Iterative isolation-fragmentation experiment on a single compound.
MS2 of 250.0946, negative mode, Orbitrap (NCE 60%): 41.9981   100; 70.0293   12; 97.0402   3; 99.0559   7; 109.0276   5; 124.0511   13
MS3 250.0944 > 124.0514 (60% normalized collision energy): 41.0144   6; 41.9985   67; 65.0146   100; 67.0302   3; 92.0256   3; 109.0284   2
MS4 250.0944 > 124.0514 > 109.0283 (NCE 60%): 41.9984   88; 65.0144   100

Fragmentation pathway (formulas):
C10H12N5O3- -(C5H6N2O2)-> C5H6N3O- -(CH3)-> C4H3N3O-
Q: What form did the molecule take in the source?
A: [M-H]-
Q: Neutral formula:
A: C10H13N5O3
Q: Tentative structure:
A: COc1nccc(NC(=O)N2CCNC(=O)C2)n1
